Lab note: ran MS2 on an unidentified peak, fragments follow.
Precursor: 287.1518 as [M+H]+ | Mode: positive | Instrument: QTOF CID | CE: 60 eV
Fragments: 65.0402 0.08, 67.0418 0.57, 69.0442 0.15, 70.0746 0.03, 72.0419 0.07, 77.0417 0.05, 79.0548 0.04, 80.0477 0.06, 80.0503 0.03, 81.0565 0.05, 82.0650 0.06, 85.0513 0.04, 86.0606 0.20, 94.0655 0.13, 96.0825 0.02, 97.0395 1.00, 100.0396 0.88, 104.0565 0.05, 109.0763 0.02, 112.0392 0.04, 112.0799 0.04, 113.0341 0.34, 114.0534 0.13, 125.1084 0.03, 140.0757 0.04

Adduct [M+H]+ -> M = 287.1518 - 1.0073 = 286.1445 Da
Candidates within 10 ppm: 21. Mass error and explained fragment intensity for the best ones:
C13H23N2O3P -0.4 ppm, 90%
C12H19FN4O3 +1.4 ppm, 97%
C15H18N4O2 +5.4 ppm, 95%
C12H22N4O2S -6.4 ppm, 97%
Fragment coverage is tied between C12H19FN4O3 and C12H22N4O2S; the assignment is C12H19FN4O3 (+1.4 ppm, RDBE 5).
Identify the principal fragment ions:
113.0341 C4H5N2O2+, loss of C8H15FN2O
100.0396 C4H6NO2+, loss of C8H14FN3O
97.0395 C4H5N2O+, loss of C8H15FN2O2
94.0655 C6H8N+, loss of C6H12FN3O3
86.0606 C4H8NO+, loss of C8H12FN3O2
69.0442 C3H5N2+, loss of C9H15FN2O3
67.0418 C4H5N+, loss of C8H15FN3O3
Bond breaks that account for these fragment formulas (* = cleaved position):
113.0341 *OCc1nc(C)no1
97.0395 *Cc1nc(C)no1
This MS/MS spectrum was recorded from Cc1noc(COCC(=O)N2CCNCC(C)(F)C2)n1, which has the formula C12H19FN4O3.
